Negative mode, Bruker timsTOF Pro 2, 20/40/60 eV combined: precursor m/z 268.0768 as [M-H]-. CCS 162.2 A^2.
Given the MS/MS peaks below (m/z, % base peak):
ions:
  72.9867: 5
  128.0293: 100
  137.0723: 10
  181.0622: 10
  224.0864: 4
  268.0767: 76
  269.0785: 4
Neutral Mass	269.0834
Precursor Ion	C11H14N3O3S-
Fragments	224.0864 C10H14N3OS-; 128.0293 C4H6N3S-
Neutral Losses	CO2 (carbon dioxide) to 224.0864
Formula	C11H15N3O3S
Rdbe	6
Groups	carboxylic acid, amide
Smiles	OC(=O)C1CCC(C(=O)Nc2nnc(CC)s2)C1
